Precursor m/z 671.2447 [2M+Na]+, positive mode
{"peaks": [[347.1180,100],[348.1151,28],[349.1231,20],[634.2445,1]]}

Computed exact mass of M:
324.1274
Which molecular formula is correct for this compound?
C19H17FN2O2
Precursor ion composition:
C38H34F2N4NaO4+
Instrument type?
Bruker timsTOF Pro 2
Which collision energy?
40 eV
Collision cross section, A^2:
229.9
